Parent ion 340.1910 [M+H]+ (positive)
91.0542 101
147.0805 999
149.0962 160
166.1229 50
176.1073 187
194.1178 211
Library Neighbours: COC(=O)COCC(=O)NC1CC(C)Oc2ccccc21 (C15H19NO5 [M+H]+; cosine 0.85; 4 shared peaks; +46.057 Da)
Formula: C21H25NO3
Fragments: 194.1178 C11H16NO2+, 176.1073 C11H14NO+, 166.1229 C10H16NO+, 149.0962 C10H13O+, 147.0805 C10H11O+, 91.0542 C7H7+
Smiles: CC(O)(CCc1ccccc1)C(=O)NC1CCCOc2ccccc21
Instrument: Orbitrap ID-X
Collision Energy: NCE 20
